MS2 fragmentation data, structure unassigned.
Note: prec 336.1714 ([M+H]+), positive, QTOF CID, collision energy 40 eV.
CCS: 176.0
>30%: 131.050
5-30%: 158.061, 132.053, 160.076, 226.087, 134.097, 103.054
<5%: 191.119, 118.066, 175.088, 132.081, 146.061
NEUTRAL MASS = 335.1634
PRECURSOR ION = C20H22N3O2+
FRAGMENTS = 226.087 C14H12NO2+; 160.076 C10H10NO+; 158.061 C10H8NO+; 134.097 C9H12N+; 131.050 C9H7O+
FORMULA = C20H21N3O2
RDBE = 12
GROUPS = lactam; secondary amine; benzene ring; pyridine; furan
SMILES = CN1C(=O)CC(CNCc2coc3ccccc23)C1c1cccnc1
